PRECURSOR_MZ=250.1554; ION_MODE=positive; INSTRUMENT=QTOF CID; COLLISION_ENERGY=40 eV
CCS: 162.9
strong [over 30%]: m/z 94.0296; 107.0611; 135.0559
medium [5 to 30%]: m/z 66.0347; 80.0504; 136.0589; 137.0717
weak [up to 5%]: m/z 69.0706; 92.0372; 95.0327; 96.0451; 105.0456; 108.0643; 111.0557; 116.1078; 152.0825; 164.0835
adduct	[M+H]+
neutral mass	249.1477
precursor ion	C13H20N3O2+
formula	C13H19N3O2
rdbe	6
groups	amide; alcohol; pyrimidine
smiles	Cc1ncc(C(=O)N2CC(C(C)(C)O)C2)c(C)n1
